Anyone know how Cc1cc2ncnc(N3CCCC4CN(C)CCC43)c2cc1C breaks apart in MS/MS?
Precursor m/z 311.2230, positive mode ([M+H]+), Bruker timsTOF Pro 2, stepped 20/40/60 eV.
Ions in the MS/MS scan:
311.223/100% (C19H27N4+) | 159.092/26% (C10H11N2+) | 186.103/9% (C11H12N3+) | 266.166/7% (C17H20N3+) | 138.128/7% (C9H16N+) | 174.104/6% (C10H12N3+) |
157.077/5% (C10H9N2+) | 212.119/5% (C13H14N3+) | 110.097/5% (C7H12N+) | 268.181/5% (C17H22N3+) | 153.139/4% (C9H17N2+) | 240.150/4% (C15H18N3+) |
158.083/3% (C10H10N2+) | 96.081/3% (C6H10N+) | 171.079/3% (C10H9N3+) | 200.119/2% (C12H14N3+) | 108.081/2% (C7H10N+)
